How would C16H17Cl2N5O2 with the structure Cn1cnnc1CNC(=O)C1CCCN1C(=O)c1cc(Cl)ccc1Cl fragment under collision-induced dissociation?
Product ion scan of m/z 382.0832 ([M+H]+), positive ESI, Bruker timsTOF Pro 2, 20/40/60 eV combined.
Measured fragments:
s, 30-100% at m/z 172.9567 / 242.0146 / 382.0846.
m, 5-30% at m/z 144.9612 / 270.0093.
w, 0-5% at m/z 113.0827.
CCS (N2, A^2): 185.2
